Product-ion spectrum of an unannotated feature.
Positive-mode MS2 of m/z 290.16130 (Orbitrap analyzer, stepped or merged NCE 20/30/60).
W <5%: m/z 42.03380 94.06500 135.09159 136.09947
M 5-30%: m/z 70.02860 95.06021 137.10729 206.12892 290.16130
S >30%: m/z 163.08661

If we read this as [M+H]+, the neutral should be 290.16130 - 1.0073 = 289.1540 Da.
At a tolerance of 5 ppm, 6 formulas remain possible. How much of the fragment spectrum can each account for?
C14H19N5O2 +0.5 ppm, 100%
C14H27NOS2 +2.1 ppm, 9%
C9H22F3N5S -2.7 ppm, 2%
C11H20FN5O3 -3.4 ppm, 33%
C9H20ClN9 +3.5 ppm, 39%
No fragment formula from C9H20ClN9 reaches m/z 70.02860, yet C14H19N5O2 explains it as C3H4NO+.
C14H19N5O2 is favoured by the fragmentation data (+0.5 ppm; RDBE 8).
Reading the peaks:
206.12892 C11H16N3O+, loss of C3H4N2O
163.08661 C9H11N2O+, loss of C5H9N3O
137.10729 C8H13N2+, loss of C6H7N3O2
135.09159 C8H11N2+, loss of C6H9N3O2
95.06021 C5H7N2+, loss of C9H13N3O2
70.02860 C3H4NO+, loss of C11H16N4O
Substructures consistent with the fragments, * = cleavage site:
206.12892 *C(C)NC(=O)c1c2c(nn1C)CCCC2
163.08661 *C(=O)c1c2c(nn1C)CCCC2
137.10729 *c1c2c(nn1C)CCCC2
135.09159 *c1c2c(nn1C)CCCC2
Formula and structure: C14H19N5O2; Cc1noc(C(C)NC(=O)c2c3c(nn2C)CCCC3)n1
